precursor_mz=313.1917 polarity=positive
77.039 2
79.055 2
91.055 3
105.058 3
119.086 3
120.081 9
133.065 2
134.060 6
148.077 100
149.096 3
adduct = [M+H]+
candidate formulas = C19H24N2O2 (+2.1 ppm), C9H22F2N8O2 (+3.3 ppm), C11H28N4O4S (+4.2 ppm), C14H30FO4P (-6.9 ppm); 26 CHNOPSFCl formulas within 10 ppm
formula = C19H24N2O2
fragments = 148.077 C9H10NO+, 134.060 C8H8NO+, 120.081 C8H10N+
smiles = COc1ccc(C)cc1CCNC(=O)c1ccc(N(C)C)cc1
instrument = Bruker timsTOF Pro 2
collision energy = 40 eV
ccs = 179.0
